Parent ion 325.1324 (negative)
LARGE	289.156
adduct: [M+Cl]-
candidate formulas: C16H22N2O3 (-0.2 ppm), C9H22N8OS (-2.5 ppm), C11H23ClN6O (+2.8 ppm), C10H23N6O2P (+3.4 ppm); 7 CHNOPSFCl formulas within 5 ppm
formula: C16H22N2O3
fragments: 289.156 C16H21N2O3-
smiles: Cc1ccc(O)c(C(=O)NCC(=O)NC2CCCCC2)c1
name: N-cyclohexyl-2-[(2-hydroxy-5-methylphenyl)formamido]acetamide
instrument: Orbitrap ID-X
collision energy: NCE 20%
